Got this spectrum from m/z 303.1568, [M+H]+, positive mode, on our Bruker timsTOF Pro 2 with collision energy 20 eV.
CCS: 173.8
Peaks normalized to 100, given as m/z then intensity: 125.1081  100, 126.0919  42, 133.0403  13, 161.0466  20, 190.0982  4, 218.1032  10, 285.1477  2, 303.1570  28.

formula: C14H18N6O2
smiles: CC(CN1CCCC1=O)NC(=O)c1cnc2c(c1)nnn2C
